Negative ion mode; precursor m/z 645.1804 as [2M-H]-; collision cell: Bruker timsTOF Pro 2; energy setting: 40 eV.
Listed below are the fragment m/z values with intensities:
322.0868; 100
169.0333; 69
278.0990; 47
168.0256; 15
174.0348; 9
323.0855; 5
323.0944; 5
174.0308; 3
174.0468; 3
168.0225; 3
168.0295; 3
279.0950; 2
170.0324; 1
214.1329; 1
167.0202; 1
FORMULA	C14H17N3O4S
FRAGMENTS	322.0868 C14H16N3O4S-
SMILES	CCc1ccc(S(=O)(=O)N(C)c2cnn(C)c2)cc1C(=O)O
NAME	2-ethyl-5-[methyl(1-methyl-1H-pyrazol-4-yl)sulfamoyl]benzoic acid
